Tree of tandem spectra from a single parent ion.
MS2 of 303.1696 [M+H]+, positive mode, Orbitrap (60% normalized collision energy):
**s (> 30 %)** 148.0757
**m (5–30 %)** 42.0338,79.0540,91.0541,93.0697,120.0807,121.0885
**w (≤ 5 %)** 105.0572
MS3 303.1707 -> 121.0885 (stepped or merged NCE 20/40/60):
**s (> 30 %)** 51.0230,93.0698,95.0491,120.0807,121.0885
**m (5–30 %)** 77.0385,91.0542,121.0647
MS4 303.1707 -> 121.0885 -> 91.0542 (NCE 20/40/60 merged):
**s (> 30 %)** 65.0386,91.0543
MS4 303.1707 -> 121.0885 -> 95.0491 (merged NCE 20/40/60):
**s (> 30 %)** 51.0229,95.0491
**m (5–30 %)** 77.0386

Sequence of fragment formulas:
C17H23N2O3+ -(C9H12NO3)-> C8H11N+ -(CH4N)-> C7H7+
- Predicted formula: C17H22N2O3
- To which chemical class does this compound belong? Carbonyl compounds
- Identify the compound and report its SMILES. c1(C(=O)C(C)C=C(C)C=CC(=O)NO)ccc(N(C)C)cc1
- Annotated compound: trichostatin A
- Which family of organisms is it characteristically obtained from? Streptomycetaceae
